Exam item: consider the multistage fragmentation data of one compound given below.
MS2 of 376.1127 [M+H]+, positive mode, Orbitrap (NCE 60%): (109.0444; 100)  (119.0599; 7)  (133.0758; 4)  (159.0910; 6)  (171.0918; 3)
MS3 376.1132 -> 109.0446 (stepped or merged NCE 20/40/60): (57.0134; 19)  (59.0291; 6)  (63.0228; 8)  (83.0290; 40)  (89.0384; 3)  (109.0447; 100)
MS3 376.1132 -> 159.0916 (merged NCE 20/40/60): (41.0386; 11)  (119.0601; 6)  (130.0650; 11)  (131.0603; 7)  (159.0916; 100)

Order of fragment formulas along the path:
C18H19FN3O3S+ -(C11H13N3O3S)-> C7H6F+
C18H19FN3O3S+ -(C8H8FNO3S)-> C10H11N2+
formula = C18H18FN3O3S
smiles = O=C(CN1c2ccccc2N(C2CC2)S1(=O)=O)NCc1ccc(F)cc1
